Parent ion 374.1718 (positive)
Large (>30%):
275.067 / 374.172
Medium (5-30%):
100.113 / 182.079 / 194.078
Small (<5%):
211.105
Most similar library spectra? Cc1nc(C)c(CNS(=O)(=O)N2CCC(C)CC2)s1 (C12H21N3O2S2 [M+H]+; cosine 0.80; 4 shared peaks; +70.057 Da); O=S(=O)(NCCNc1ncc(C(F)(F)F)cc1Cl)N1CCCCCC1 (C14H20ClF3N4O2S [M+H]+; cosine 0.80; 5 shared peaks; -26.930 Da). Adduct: [M+H]+. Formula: C17H25F2N3O2S. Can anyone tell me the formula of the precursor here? C17H26F2N3O2S+. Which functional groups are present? aniline nitrogen, sulfonamide, benzene ring, piperidine, pyrrolidine, aryl fluoride. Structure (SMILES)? C1C(CNS(=O)(=O)N2CCCC(C)C2)CCN1c1ccc(F)c(F)c1. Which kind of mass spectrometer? Bruker timsTOF Pro 2. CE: 20 eV. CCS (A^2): 184.9.
